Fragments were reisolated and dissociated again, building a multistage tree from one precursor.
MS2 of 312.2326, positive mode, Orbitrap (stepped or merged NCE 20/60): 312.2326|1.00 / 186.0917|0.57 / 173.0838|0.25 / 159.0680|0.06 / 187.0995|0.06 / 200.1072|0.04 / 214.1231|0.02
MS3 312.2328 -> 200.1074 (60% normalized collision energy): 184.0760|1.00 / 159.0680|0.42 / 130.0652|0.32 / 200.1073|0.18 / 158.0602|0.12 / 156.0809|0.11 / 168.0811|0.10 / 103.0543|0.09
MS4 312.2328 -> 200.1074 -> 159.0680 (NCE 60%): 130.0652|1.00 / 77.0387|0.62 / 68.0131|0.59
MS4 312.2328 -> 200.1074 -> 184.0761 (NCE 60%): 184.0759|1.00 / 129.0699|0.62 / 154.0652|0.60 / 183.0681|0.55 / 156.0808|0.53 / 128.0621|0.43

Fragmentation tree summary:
C21H30NO+ -(C8H16)-> C13H14NO+ -(C3H5)-> C10H9NO+
C21H30NO+ -(C8H16)-> C13H14NO+ -(CH4)-> C12H10NO+
Adduct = [M+H]+
Formula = C21H29NO
Class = Quinolones and derivatives
Smiles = CCCCC=CCCCCCc1cc(=O)c2ccccc2n1C
Name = (Z)-1-Methyl-2-(undec-6-enyl)quinolin-4(1H)-one
